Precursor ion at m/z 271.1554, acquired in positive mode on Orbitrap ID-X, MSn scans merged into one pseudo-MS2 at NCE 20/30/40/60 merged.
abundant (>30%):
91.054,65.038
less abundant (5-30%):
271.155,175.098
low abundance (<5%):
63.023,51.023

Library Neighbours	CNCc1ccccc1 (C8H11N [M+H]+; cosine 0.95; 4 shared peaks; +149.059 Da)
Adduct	[M+H]+
Candidate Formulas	C15H18N4O (+0.2 ppm), C7H20ClFN8 (-0.8 ppm), C11H23FO6 (+1.0 ppm), C15H26S2 (+2.0 ppm), C7H22N6O3S (+2.6 ppm); 6 CHNOPSFCl formulas within 5 ppm
Formula	C15H18N4O
Fragments	175.098 C9H11N4+, 91.054 C7H7+, 65.038 C5H5+
Diagnostic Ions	91.054 = benzyl/tropylium
Smiles	CC1(C)CC1C(=O)Nc1ncn(Cc2ccccc2)n1
